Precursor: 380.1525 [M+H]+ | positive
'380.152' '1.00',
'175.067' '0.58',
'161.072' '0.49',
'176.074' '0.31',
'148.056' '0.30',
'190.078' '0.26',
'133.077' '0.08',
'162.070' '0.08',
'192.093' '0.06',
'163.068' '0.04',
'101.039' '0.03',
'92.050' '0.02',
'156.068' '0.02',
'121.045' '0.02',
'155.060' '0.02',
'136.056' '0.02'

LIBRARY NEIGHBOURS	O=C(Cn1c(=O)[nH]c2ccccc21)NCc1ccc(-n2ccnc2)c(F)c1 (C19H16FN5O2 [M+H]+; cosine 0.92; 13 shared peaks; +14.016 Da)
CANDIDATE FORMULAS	C11H20F2N9O2P (+1.7 ppm), C20H18FN5O2 (+2.0 ppm), C16H24ClF2N3O3 (-5.8 ppm); 93 CHNOPSFCl formulas within 10 ppm
FORMULA	C20H18FN5O2
FRAGMENTS	190.078 C10H9FN3+; 176.074 C10H9FN2+; 175.067 C10H8FN2+; 148.056 C9H7FN+; 133.077 C8H9N2+
SMILES	Cn1c(=O)n(CC(=O)NCc2ccc(-n3ccnc3)c(F)c2)c2ccccc21
INSTRUMENT	Bruker timsTOF Pro 2
COLLISION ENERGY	stepped 20/40/60 eV
CCS	194.7
